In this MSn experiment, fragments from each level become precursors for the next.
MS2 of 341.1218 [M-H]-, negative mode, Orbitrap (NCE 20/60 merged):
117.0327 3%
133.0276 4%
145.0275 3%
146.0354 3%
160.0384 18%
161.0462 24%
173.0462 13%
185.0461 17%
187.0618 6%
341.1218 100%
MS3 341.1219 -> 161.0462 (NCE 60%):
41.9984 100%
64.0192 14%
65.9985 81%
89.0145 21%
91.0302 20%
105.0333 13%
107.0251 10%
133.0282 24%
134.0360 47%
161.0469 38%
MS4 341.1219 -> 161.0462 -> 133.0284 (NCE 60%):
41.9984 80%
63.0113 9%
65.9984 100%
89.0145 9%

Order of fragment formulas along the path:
C18H15F2N4O- -(C11H10F2)-> C7H5N4O- -(CH2N)-> C6H3N3O-
Formula: C18H16F2N4O
Smiles: O=c1[nH]cnc2c(N3CCC(c4ccc(F)c(F)c4)CC3)nccc12
